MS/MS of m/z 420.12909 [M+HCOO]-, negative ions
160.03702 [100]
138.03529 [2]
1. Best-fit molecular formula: C18H16F3N5O
2. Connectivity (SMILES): Cn1nc(-c2cccnc2)cc1CNC(=O)Nc1ccc(C(F)(F)F)cc1
3. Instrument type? Orbitrap ID-X
4. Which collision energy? NCE 60
